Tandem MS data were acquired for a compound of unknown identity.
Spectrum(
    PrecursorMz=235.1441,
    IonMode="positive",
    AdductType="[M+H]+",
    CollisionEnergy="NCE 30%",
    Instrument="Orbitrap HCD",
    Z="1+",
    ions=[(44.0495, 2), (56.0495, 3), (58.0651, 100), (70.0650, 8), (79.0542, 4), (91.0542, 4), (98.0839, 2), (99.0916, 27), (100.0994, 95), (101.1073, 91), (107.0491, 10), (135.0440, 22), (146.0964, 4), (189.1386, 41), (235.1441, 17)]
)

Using [M+H]+, the arithmetic 235.1441 - 1.0073 gives 234.1368 Da for M.
4 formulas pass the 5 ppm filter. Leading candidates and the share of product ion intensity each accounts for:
C13H18N2O2 0.0 ppm, 100%
C6H18N8S -2.9 ppm, 80%
C8H19ClN6 +3.6 ppm, 79%
The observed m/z 189.1386 matches C12H17N2+, which is contained in C13H18N2O2 and absent from C6H18N8S.
Fragment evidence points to C13H18N2O2; deviation 0.0 ppm, 6 rings plus double bonds.
Formulas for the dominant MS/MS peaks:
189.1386 C12H17N2+, loss of formic acid (or H2O + CO) (CH2O2)
101.1073 C5H13N2+, loss of C8H6O2
100.0994 C5H12N2+, loss of C8H7O2
99.0916 C5H11N2+, loss of C8H8O2
58.0651 C3H8N+, loss of C10H11NO2
Substructure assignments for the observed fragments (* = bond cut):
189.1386 *C(c1ccccc1)N1CCN(C)CC1
101.1073 *N1CCN(C)CC1
100.0994 *N1CCN(C)CC1
99.0916 *N1CCN(C)CC1
This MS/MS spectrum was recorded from CN1CCN(C(C(=O)O)c2ccccc2)CC1, which has the formula C13H18N2O2.
